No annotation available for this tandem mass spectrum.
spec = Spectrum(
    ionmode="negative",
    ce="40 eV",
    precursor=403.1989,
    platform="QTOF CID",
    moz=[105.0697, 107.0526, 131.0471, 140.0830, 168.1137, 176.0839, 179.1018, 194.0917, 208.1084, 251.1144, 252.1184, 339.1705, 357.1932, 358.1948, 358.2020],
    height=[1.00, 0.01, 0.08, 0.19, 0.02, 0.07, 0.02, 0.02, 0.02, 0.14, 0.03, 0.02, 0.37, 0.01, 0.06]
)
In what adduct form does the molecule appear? [M+HCOO]-
MolecularFormula: C19H26N4O3
Structure, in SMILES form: Cc1cccc(CC(=O)NCC2CC(c3nn(C)c(=O)n3C)CC2O)c1
